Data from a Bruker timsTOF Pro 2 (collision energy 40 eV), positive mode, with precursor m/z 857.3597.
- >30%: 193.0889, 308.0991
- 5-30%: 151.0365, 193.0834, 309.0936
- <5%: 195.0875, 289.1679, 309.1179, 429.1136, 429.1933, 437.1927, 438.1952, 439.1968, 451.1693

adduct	[2M+H]+
neutral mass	428.1770
formula	C23H28N2O4S
precursor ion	C46H57N4O8S2+
smiles	C1SCN(C(=O)c2ccc(OC(C)C)c(OC)c2)C1C(=O)Nc1ccc(C)c(C)c1
